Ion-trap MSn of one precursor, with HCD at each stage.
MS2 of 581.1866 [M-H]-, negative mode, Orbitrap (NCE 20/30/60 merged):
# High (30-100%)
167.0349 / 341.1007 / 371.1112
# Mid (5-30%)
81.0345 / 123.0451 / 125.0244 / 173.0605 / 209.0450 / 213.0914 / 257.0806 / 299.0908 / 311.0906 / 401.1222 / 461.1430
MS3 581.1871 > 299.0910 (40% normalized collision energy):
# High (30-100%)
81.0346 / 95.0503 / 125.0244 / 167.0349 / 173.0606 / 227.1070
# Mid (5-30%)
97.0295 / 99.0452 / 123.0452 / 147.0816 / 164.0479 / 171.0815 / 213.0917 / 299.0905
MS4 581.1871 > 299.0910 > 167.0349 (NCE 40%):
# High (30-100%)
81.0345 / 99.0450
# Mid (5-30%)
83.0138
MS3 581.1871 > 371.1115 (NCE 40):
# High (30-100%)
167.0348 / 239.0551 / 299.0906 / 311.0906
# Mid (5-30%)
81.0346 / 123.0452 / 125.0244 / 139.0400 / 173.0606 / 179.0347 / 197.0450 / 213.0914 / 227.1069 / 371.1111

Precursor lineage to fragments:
C27H33O14- -(C10H18O9)-> C17H15O5-
C27H33O14- -(C7H14O7)-> C20H19O7-
{"formula": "C27H34O14", "class": "Chalcones and dihydrochalcones", "smiles": "O=C(CCc1ccccc1)c1c(O)c(C2OC(CO)C(O)C(O)C2O)c(O)c(C2OC(CO)C(O)C(O)C2O)c1O"}
